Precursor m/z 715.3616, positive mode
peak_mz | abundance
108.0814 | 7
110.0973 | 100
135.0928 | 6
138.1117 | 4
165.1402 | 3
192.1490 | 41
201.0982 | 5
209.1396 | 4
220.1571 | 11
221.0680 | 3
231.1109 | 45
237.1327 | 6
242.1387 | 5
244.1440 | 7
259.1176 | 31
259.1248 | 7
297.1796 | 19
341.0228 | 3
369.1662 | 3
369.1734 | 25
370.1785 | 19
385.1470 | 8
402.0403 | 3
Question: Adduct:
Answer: [2M+Na]+
Question: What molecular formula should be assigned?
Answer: C15H22N8O2
Question: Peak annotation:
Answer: 259.1176 C11H16N4NaO2+, 220.1571 C11H18N5+, 209.1396 C10H17N4O+, 110.0973 C7H12N+, 108.0814 C7H10N+
Question: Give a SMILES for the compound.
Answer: COC(=O)c1cn(C2CCCN(C(C)c3nnnn3C3CC3)C2)nn1
Question: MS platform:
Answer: Bruker timsTOF Pro 2
Question: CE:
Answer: 60 eV
Question: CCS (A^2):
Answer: 239.7
